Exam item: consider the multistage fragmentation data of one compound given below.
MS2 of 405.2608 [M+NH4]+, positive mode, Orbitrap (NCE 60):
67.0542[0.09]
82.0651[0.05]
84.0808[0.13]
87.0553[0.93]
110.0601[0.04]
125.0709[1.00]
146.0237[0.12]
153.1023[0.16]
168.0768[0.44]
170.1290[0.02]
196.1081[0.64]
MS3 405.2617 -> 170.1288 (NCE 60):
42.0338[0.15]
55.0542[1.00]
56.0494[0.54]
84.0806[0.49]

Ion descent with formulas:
C20H33N6O3+ -(C12H17N3O2)-> C8H16N3O+
Identify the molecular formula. C20H29N5O3
Tentative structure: CC(C)(C)NC(=O)c1cccc(NC(=O)N2CCC(N3CCNC3=O)CC2)c1
